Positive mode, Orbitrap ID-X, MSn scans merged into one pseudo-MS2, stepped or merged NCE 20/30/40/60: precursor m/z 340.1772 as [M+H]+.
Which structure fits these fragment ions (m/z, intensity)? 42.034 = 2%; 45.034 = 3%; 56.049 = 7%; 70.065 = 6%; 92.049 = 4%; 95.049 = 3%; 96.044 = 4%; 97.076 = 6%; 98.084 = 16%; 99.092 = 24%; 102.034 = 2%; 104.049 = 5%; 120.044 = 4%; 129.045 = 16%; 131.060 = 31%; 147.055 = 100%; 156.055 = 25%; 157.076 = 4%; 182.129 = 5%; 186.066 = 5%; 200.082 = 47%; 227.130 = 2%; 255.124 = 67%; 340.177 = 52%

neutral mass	339.1695
formula	C18H21N5O2
smiles	C=CCNC(=O)CN1CCN(C(=O)c2nccc3cccnc23)CC1
